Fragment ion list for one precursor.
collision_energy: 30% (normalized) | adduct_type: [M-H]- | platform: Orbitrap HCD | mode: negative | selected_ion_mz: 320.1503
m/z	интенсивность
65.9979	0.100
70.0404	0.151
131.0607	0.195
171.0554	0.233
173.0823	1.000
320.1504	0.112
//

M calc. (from [M-H]-): 320.1503 + 1.0073 = 321.1576 Da
Entry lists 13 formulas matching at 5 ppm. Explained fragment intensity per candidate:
C13H19F4N5 -0.3 ppm, 21%
C10H23N7O3S -2.3 ppm, 15%
C12H24ClN5O3 +2.5 ppm, 15%
C12H23F4NO4 +3.9 ppm, 60%
C18H19N5O -4.3 ppm, 100%
m/z 171.0554 cannot arise from C12H23F4NO4, but from C18H19N5O it is readily C10H7N2O-.
The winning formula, C18H19N5O, shows a -4.3 ppm deviation and RDBE 12.
My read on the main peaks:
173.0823 C9H9N4-, loss of C9H9NO
171.0554 C10H7N2O-, loss of C8H11N3
Pieces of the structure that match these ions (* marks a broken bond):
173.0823 *c1nnn(Cc2ccccc2)c1N
Match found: C18H19N5O / Cc1ccc(NC(=O)c2nnn(Cc3ccccc3)c2N)cc1C
